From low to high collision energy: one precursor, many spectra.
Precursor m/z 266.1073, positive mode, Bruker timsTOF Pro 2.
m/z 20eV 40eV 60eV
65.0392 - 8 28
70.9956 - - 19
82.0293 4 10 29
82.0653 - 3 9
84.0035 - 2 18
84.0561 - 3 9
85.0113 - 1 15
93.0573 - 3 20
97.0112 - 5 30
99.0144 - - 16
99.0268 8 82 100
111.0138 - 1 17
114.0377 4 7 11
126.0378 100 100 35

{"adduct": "[M+H]+", "fragments": "126.0378 C6H8NS+; 114.0377 C5H8NS+; 111.0138 C5H5NS+; 99.0144 C4H5NS+; 97.0112 C5H5S+", "formula": "C11H15N5OS", "smiles": "CCc1cnc(CN(C)C(=O)c2cnnn2C)s1"}
